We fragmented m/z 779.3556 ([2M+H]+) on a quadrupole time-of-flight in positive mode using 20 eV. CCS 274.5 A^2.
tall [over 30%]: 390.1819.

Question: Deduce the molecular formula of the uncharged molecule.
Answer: C23H23N3O3
Question: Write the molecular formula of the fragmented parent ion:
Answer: C46H47N6O6+
Question: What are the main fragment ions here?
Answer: 390.1819 C23H24N3O3+
